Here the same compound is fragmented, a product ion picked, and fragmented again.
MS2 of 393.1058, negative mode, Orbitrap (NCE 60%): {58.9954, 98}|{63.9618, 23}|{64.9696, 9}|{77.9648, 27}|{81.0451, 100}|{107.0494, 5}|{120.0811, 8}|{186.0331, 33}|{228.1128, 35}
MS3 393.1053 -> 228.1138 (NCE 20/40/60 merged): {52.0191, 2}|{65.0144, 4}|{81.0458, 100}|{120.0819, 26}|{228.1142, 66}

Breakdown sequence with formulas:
C17H21N4O3S2- -(C4H7NO2S2)-> C13H14N3O-
1. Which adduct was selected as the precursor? [M-H]-
2. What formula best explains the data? C17H22N4O3S2
3. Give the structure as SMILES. c1c(C)cc(C)cc1NC(=O)c1cn(C)nc1S(=O)(=O)N1CCSCC1
4. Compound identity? N-(3,5-DIMETHYLPHENYL)-1-METHYL-3-(THIOMORPHOLINE-4-SULFONYL)-1H-PYRAZOLE-4-CARBOXAMIDE
